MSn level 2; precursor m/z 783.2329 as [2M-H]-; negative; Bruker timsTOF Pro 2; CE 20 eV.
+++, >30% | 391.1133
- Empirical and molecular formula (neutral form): C22H20N2O3S
